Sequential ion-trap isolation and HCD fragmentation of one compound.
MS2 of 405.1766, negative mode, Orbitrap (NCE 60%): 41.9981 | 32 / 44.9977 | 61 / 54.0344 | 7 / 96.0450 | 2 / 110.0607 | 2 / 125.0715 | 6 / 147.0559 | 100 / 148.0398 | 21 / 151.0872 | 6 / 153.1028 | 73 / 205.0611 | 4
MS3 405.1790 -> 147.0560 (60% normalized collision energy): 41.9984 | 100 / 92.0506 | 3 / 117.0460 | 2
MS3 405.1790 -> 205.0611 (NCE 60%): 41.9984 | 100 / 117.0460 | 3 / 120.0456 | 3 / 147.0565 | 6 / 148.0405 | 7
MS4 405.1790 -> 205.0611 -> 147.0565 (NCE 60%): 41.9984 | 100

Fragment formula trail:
C19H25N4O6- -(C11H18N2O5)-> C8H7N2O-
C19H25N4O6- -(C9H16N2O3)-> C10H9N2O3- -(C2H2O2)-> C8H7N2O-
adduct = [M+HCOO]-
formula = C18H24N4O4
smiles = NC(=O)COc1cccc(CNC(=O)N2CCCC2C(=O)NC2CC2)c1
